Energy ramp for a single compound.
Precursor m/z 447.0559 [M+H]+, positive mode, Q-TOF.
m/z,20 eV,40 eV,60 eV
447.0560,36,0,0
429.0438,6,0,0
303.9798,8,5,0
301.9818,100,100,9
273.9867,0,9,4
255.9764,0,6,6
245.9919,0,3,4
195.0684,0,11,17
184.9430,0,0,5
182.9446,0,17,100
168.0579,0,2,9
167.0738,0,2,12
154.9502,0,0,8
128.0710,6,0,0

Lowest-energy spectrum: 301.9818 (C14H9BrNO2+) on top. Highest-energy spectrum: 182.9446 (C7H4BrO+) on top.
1. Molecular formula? C20H19BrN2O5
2. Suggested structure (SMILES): O=C(O)CC1CN(C(=O)c2cccc(NC(=O)c3cccc(Br)c3)c2)CCO1
